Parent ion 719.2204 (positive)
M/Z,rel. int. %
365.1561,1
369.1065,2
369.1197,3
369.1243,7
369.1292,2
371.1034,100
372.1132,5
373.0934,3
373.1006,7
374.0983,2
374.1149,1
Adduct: [2M+Na]+
Formula: C17H20N2O4S
Instrument: Bruker timsTOF Pro 2
Collision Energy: 20 eV
Ccs: 260.7
